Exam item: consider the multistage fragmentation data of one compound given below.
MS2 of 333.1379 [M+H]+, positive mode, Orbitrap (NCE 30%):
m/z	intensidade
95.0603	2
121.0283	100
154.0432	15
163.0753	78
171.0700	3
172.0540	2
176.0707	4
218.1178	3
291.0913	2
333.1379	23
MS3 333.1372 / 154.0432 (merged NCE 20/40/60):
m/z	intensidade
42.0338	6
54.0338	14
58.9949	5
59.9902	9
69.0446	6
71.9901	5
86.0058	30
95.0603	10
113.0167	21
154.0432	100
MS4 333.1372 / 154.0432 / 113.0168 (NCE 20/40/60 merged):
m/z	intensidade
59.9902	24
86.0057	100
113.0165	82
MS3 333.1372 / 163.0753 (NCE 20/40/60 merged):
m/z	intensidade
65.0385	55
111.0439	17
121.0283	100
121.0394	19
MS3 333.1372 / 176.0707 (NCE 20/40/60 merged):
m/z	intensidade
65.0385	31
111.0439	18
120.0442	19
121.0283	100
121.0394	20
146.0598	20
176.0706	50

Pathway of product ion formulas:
C16H21N4O2S+, minus C10H13NO2 gives C6H8N3S+, minus C2H3N gives C4H5N2S+
C16H21N4O2S+, minus C6H10N4S gives C10H11O2+
C16H21N4O2S+, minus C6H11N3S gives C10H10NO2+
{"formula": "C16H20N4O2S", "smiles": "Cc1nnc(N2CC(NC(=O)c3ccc(OC(C)C)cc3)C2)s1"}
